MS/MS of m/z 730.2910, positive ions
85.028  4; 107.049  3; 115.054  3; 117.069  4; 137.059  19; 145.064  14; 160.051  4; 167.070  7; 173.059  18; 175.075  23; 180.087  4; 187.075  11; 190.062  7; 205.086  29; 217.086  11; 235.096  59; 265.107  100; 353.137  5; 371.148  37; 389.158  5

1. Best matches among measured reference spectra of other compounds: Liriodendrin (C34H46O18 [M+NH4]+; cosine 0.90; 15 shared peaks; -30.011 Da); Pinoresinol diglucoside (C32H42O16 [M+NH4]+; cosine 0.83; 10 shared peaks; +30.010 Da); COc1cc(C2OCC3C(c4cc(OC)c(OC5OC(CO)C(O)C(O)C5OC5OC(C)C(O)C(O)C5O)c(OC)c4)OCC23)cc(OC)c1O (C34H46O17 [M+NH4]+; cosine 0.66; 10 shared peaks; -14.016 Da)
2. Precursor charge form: [M+NH4]+
3. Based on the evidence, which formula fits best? C33H44O17
4. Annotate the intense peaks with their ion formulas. 371.148 C21H23O6+; 265.107 C14H17O5+; 235.096 C13H15O4+; 205.086 C12H13O3+; 175.075 C11H11O2+; 173.059 C11H9O2+; 145.064 C10H9O+; 137.059 C8H9O2+
5. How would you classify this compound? Lignans, neolignans and related compounds > Lignan glycosides
6. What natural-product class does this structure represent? Shikimates and Phenylpropanoids; Lignans
7. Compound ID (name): (+)-Medioresinol Di-O-
8. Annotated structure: COc1cc(C2OCC3C(c4cc(OC)c(OC5OC(CO)C(O)C(O)C5O)c(OC)c4)OCC23)ccc1OC1OC(CO)C(O)C(O)C1O
9. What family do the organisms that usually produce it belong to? Araliaceae
10. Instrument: Orbitrap ID-X
11. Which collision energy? stepped or merged NCE 15/20/60
